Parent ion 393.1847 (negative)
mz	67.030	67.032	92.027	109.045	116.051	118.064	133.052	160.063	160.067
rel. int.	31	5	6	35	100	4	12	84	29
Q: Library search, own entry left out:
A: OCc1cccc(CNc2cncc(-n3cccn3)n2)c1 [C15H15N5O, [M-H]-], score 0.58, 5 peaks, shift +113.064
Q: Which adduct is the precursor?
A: [M-H]-
Q: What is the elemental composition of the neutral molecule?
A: C21H23FN6O
Q: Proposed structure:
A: O=C(NCCc1ccccc1F)C1CCN(c2cncc(-n3cccn3)n2)CC1
Q: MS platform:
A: Bruker timsTOF Pro 2
Q: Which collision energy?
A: 60 eV
Q: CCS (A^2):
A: 199.9
